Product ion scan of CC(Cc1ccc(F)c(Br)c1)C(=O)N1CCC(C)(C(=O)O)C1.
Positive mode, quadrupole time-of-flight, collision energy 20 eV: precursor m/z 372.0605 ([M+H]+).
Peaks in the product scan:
S 30-100%:
130.087 372.061
M 5-30%:
84.082 112.076 186.956 214.987 326.056
Collision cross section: 172.5
